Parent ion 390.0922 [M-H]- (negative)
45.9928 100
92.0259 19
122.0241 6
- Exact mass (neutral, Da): 391.0991
- Formula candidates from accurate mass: C13H16ClF6N5 (-0.9 ppm), C21H17N3O3S (+1.1 ppm), C11H15F2N9O3S (+2.1 ppm), C13H21F4N3O2S2 (-4.2 ppm); 78 CHNOPSFCl formulas within 5 ppm
- Anyone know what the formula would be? C21H17N3O3S
- Which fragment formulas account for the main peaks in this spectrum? 122.0241 C6H4NO2-; 45.9928 NO2-
- Note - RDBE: 15
- Compound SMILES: O=C(c1ccccc1[N+](=O)[O-])N(C)C(c1cccs1)c1c[nH]c2ccccc12
- MS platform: Orbitrap ID-X
- Collision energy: NCE 60%
